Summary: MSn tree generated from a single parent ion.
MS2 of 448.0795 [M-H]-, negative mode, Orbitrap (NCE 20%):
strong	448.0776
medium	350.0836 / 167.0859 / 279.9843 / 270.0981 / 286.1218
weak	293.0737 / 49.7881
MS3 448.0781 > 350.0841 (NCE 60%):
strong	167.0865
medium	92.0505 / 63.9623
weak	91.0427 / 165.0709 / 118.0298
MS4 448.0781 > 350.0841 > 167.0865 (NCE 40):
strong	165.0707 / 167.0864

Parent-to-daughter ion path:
C23H18N3O3S2- -(C3H2N2S)-> C20H16NO3S- -(C7H5NO3S)-> C13H11-
formula: C23H19N3O3S2
smiles: O=C(Nc1ccc(S(=O)(=O)Nc2nccs2)cc1)C(c1ccccc1)c1ccccc1
